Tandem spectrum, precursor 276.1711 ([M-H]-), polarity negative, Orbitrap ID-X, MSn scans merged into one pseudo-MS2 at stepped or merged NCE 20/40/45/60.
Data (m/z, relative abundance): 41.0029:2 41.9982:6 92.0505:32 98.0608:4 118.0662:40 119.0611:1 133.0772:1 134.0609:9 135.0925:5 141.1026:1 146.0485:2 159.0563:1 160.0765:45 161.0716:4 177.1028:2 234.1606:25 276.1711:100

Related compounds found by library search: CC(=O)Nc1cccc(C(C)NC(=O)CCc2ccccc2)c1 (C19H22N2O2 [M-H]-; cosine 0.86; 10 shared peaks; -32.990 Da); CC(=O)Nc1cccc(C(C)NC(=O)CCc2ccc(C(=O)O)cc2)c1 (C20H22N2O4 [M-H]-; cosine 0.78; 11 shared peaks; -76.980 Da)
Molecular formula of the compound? C15H23N3O2
Give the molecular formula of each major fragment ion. 160.0765 C10H10NO-, 118.0662 C8H8N-, 92.0505 C6H6N-
Which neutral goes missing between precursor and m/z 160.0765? C5H12N2O
Structure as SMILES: C(C)(NC(=O)CCCNC)c1cccc(NC(C)=O)c1
